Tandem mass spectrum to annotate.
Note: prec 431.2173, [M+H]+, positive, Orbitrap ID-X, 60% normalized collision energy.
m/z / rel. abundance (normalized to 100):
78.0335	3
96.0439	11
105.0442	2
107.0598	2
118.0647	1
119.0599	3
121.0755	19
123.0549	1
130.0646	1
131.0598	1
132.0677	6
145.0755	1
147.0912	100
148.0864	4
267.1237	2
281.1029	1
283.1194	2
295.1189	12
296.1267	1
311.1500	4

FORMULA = C24H26N6O2
SMILES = COc1ccc(-c2cc3nc(C)cc(N4CCN(c5ccccn5)CC4)n3n2)cc1OC
